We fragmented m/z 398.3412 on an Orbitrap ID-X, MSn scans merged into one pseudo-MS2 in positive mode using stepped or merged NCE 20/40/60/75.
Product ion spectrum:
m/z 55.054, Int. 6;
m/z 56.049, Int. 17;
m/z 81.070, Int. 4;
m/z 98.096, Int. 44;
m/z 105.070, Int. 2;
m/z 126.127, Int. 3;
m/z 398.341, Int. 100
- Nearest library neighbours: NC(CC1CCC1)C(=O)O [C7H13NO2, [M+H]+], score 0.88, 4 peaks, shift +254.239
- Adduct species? [M+H]+
- Which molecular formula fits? C27H43NO
- Annotated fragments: 98.096 C6H12N+; 56.049 C3H6N+; 55.054 C4H7+
- Detected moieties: alcohol, tertiary amine, piperidine, pyrrolidine, steroid-type tetracycle
- Translate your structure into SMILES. CC1CCC2C(C)C3C(CC4C5CC=C6CC(O)CCC6(C)C5CCC43C)N2C1
- What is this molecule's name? Solanidine
- Documented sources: Solanum tuberosum, Veratrum taliense, Solanum chacoense and 16 more
